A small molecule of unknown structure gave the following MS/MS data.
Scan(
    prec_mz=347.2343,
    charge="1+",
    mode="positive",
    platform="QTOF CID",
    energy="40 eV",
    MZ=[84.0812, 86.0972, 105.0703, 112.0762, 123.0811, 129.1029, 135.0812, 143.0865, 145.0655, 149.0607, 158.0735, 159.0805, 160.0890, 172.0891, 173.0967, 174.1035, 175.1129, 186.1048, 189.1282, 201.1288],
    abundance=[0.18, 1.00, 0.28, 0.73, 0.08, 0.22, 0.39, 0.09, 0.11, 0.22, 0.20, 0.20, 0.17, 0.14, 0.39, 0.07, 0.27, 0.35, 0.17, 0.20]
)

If [M+H]+ is correct, the neutral compound is 347.2343 - 1.0073 = 346.2270 Da.
Tolerance 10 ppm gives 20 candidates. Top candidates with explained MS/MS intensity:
C20H30N2O3 +4.0 ppm, 99%
C15H28F2N6O -6.5 ppm, 79%
C14H31N6O2P +7.0 ppm, 72%
C13H27FN8O2 +8.4 ppm, 72%
Most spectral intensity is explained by C20H30N2O3; it sits at +4.0 ppm with RDBE 7.
What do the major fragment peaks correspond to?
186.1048 C13H14O+, loss of C7H17N2O2
175.1129 C12H15O+, loss of C8H16N2O2
173.0967 C12H13O+, loss of C8H18N2O2
159.0805 C11H11O+, loss of C9H20N2O2
135.0812 C9H11O+, loss of C11H20N2O2
129.1029 C6H13N2O+, loss of C14H18O2
112.0762 C6H10NO+, loss of C14H21NO2
105.0703 C8H9+, loss of C12H22N2O3
86.0972 C5H12N+, loss of C15H19NO3
The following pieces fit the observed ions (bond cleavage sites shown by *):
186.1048 *CC1(c2cc(C)ccc2*)CCOCC1
175.1129 *c1ccc(C)cc1C1(*)CCOCC1
173.0967 *c1ccc(C)cc1C1(*)CCOCC1
129.1029 *NC(=O)N(C)CC(=C)C
Best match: 1-{[4-(2-methoxy-5-methylphenyl)oxan-4-yl]methyl}-3-methyl-3-(2-methylprop-2-en-1-yl)urea (C20H30N2O3), SMILES C=C(C)CN(C)C(=O)NCC1(c2cc(C)ccc2OC)CCOCC1
